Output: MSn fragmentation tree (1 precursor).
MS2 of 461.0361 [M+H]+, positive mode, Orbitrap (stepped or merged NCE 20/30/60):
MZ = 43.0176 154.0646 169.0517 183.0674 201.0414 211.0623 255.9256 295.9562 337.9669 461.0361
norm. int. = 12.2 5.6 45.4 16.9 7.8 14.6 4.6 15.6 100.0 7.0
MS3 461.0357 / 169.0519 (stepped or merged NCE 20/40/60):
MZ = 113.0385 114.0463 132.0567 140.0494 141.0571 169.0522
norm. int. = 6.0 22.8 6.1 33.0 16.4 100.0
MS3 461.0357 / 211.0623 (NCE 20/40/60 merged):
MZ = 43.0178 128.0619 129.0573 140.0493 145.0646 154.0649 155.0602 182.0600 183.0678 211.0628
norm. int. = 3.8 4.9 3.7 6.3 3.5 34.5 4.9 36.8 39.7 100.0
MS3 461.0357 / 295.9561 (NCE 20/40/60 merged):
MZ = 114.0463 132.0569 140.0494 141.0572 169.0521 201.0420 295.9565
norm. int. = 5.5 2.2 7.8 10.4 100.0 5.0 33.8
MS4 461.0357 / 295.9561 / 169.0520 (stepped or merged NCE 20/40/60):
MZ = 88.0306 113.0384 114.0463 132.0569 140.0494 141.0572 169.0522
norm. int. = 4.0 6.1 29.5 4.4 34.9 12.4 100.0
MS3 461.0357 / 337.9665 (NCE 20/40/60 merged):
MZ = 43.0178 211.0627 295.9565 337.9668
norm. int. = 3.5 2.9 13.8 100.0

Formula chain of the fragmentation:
C20H18IN2O3+, minus C9H11INO2 gives C11H7NO+
C20H18IN2O3+, minus C7H9INO gives C13H9NO2+
C20H18IN2O3+, minus C9H11NO2 gives C11H7INO+, minus I gives C11H7NO+
C20H18IN2O3+, minus C7H9NO gives C13H9INO2+
Molecular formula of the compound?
C20H17IN2O3
Elucidated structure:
COc1ccc(N2C(=O)c3cc(I)ccc3NC2c2ccc(C)o2)cc1
